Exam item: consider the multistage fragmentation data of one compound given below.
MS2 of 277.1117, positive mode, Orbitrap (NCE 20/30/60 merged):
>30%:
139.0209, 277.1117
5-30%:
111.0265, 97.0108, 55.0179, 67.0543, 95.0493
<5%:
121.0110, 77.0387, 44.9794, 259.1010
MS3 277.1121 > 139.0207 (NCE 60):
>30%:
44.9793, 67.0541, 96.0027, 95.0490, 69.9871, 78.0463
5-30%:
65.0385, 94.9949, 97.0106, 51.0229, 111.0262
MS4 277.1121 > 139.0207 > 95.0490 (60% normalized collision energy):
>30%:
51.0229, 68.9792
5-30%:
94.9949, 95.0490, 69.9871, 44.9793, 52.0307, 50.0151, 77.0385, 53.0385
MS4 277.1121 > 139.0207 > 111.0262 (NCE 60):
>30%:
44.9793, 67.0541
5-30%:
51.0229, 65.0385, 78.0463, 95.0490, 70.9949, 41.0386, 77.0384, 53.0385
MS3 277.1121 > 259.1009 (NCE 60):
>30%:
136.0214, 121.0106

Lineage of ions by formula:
C13H17N4OS+ -(C6H10N4)-> C7H7OS+ -(CS)-> C6H7O+
C13H17N4OS+ -(C6H10N4)-> C7H7OS+ -(CO)-> C6H7S+
C13H17N4OS+ -(H2O)-> C13H15N4S+
{"adduct": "[M+H]+", "formula": "C13H16N4OS", "smiles": "CCc1ccsc1C(=O)Nc1nnc(C)n1C1CC1"}
